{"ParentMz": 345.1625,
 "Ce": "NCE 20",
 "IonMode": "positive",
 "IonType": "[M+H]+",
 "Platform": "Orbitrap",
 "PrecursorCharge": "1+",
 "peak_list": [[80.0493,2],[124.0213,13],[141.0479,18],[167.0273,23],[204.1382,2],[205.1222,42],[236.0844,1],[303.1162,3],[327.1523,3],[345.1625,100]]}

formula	C19H24N2O2S
rdbe	9
groups	amide, phenol, benzene ring, thiophene
smiles	s1ccc(C)c1C=NNC(=O)c1cc(C(C)C)cc(C(C)C)c1O
